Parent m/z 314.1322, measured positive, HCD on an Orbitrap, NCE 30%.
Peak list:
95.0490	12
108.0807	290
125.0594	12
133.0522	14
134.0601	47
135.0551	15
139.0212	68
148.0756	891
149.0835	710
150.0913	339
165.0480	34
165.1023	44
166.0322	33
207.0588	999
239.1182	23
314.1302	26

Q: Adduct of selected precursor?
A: [M+H]+
Q: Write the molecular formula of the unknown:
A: C17H19N3OS
Q: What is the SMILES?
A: COc1ccc(C(C)=NNC(=S)Nc2cccc(C)c2)cc1
Q: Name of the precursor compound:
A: (2E)-2-[1-(4-methoxyphenyl)ethylidene]-N-(3-methylphenyl)hydrazinecarbothioamide
